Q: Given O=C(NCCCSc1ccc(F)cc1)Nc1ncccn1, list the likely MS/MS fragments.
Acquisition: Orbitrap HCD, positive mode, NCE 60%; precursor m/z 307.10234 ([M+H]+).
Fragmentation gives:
69.04441 4
96.05525 100
97.03927 11
122.03458 18
127.00095 3
141.01663 9
